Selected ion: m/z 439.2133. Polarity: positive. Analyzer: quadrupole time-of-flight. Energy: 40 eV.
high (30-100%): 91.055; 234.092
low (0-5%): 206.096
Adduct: [M+H]+
Formula: C27H26N4O2
Precursor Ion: C27H27N4O2+
Diagnostic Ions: 91.055 = benzyl/tropylium
Smiles: O=C(NC1CCN(C(=O)c2cn(Cc3ccccc3)c3ccccc23)CC1)c1ccncc1
